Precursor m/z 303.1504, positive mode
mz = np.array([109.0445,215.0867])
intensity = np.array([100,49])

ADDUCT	[M+H]+
NEUTRAL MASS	302.1431
FORMULA	C17H19FN2O2
DIAGNOSTIC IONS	109.0445 = fluorobenzyl
RDBE	9
CLASS	Organic acids and derivatives > Carboxylic acids and derivatives > Amino acids, peptides, and analogues
SMILES	CC(NCc1ccc(OCc2cccc(F)c2)cc1)C(N)=O
NAME	Safinamide
INSTRUMENT	Orbitrap ID-X
COLLISION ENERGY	NCE 20
